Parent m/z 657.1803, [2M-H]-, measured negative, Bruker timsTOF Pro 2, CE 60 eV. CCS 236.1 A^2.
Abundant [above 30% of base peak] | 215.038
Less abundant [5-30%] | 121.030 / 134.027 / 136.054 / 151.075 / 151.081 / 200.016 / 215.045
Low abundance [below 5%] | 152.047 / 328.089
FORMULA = C14H19NO6S
PRECURSOR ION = C28H37N2O12S2-
SMILES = COc1cc(C)c(S(=O)(=O)N2CCCC2C(=O)O)cc1OC
